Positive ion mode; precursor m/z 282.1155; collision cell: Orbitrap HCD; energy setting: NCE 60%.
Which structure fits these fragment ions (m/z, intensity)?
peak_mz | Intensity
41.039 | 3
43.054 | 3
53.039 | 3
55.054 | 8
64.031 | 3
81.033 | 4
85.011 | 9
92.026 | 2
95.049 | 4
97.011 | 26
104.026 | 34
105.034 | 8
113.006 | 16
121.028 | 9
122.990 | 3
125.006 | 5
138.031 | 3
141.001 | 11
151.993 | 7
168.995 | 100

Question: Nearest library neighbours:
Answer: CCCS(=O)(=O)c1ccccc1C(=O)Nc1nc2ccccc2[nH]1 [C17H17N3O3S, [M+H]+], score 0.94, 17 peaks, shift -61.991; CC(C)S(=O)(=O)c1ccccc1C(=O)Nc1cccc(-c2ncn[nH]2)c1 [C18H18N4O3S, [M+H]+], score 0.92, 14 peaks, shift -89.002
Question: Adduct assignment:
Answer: [M+H]+
Question: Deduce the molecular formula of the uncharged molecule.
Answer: C14H19NO3S
Question: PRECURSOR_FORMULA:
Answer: C14H20NO3S+
Question: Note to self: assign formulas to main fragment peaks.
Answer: 168.995 C7H5O3S+, 141.001 C6H5O2S+, 113.006 C5H5OS+, 104.026 C7H4O+, 97.011 C5H5S+
Question: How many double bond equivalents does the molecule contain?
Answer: 6
Question: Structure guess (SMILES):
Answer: CC(C)S(=O)(=O)c1ccccc1C(=O)NC1CCC1
